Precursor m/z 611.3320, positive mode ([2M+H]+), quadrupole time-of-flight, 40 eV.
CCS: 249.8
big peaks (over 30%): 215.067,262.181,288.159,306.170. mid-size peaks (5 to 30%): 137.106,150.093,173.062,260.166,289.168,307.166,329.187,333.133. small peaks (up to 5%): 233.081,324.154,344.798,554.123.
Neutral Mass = 305.1627
Formula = C17H23NO4
Smiles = CCCCN1C(=O)CCC(C(=O)O)C1c1ccc(OC)cc1
